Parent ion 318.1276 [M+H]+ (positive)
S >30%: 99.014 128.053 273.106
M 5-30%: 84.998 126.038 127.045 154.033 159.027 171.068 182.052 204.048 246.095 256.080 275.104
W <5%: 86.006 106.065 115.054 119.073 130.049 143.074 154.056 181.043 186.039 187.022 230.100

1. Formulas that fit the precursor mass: C10H25Cl2N5S (-1.4 ppm), C16H19N3O2S (+1.7 ppm), C13H17F6NO (-3.5 ppm); 48 CHNOPSFCl formulas within 10 ppm
2. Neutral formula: C16H19N3O2S
3. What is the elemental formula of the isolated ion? C16H20N3O2S+
4. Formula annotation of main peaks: 273.106 C15H17N2OS+; 256.080 C15H14NOS+; 154.033 C7H8NOS+; 128.053 C6H10NS+; 99.014 C4H5NS+
5. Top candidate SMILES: CCCc1ncc(C(=O)NC(Cc2ccccc2)C(N)=O)s1
6. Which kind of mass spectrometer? Bruker timsTOF Pro 2
7. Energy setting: 40 eV
8. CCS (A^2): 181.8
